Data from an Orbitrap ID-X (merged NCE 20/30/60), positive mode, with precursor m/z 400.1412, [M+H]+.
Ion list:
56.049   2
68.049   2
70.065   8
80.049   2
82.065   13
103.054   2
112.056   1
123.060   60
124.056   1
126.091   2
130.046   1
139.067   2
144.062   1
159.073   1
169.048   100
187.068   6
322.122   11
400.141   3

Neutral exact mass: 399.1341. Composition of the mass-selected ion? C17H21F3N5OS+. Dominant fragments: 169.048 C9H10FS+; 123.060 C8H8F+; 70.065 C4H8N+. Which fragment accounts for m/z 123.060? C8H8F+. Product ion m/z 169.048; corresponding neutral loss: C8H11F2N5O. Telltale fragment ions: 70.065 = pyrrolinium (proline/pyrrolidine immonium). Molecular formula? C17H20F3N5OS. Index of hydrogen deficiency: 9. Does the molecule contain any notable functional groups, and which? amide; secondary amine; thioether; benzene ring; pyrrolidine; aryl fluoride. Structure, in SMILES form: CSCc1cc(F)ccc1CNC(=O)c1nnn(C2CCNC2)c1C(F)F.
